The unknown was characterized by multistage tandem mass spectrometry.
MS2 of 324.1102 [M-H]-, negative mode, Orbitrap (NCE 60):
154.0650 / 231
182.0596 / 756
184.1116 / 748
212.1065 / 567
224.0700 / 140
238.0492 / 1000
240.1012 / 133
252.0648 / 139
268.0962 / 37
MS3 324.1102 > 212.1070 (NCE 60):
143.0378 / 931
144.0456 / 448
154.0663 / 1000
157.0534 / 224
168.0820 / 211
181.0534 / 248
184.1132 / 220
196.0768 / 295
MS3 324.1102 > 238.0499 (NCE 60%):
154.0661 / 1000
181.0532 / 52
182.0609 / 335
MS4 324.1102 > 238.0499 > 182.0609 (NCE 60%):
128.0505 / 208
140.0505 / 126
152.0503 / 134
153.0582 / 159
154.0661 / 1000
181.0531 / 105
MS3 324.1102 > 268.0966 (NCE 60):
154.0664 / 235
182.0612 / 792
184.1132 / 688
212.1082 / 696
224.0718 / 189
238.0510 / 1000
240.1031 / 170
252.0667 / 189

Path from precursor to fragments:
C16H14N5O3- -(C2N4O2)-> C14H14NO-
C16H14N5O3- -(C2H6N4)-> C14H8NO3- -(C2O2)-> C12H8NO-
1. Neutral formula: C16H15N5O3
2. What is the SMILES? CC1n2c(=O)c(C(=O)c3nn[nH]n3)c(O)c3cccc(c32)C1(C)C
3. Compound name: 6-hydroxy-1,1,2-trimethyl-5-(1H-tetraazol-5-ylcarbonyl)-1,2-dihydro-4H-pyrrolo[3,2,1-ij]quinolin-4-one
